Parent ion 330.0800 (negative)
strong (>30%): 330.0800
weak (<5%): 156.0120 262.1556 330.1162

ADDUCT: [M-H]-
NEUTRAL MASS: 331.0878
CANDIDATE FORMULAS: C15H19F2NOS2 (-1.0 ppm), C17H17NO4S (-1.7 ppm), C8H16F3N7S2 (+3.6 ppm), C10H17N7O2S2 (-3.7 ppm), C11H23Cl2N3O2S (-4.6 ppm); 35 CHNOPSFCl formulas within 5 ppm
FORMULA: C17H17NO4S
RDBE: 10
SMILES: O=C(CC1OCCc2ccccc21)NS(=O)(=O)c1ccccc1
INSTRUMENT: Orbitrap ID-X
COLLISION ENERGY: NCE 20%
